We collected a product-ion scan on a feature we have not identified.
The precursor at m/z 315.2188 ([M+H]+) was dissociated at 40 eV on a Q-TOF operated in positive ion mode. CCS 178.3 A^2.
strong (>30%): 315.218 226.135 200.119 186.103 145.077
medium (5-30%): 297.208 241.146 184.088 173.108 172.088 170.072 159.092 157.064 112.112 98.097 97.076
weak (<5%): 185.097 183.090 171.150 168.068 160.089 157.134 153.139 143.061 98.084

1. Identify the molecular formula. C18H26N4O
2. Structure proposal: Cc1cccc2ncnc(N3CCN(CC(C)(C)O)C(C)C3)c12
